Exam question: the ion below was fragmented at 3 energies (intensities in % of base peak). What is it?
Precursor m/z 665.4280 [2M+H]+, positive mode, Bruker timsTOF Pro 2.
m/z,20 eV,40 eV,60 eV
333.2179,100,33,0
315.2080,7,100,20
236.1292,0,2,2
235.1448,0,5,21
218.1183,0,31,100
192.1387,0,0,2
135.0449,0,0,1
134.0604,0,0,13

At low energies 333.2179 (C19H29N2O3+) dominates the spectrum; 218.1183 (C13H16NO2+) does so at high energies.
Q: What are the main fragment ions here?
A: 333.2179 C19H29N2O3+; 315.2080 C19H27N2O2+; 235.1448 C13H19N2O2+; 218.1183 C13H16NO2+; 134.0604 C8H8NO+
Q: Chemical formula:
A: C19H28N2O3
Q: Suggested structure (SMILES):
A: Cc1cc(C(=O)NCCC2(O)CCC2)ccc1NC(=O)CC(C)C
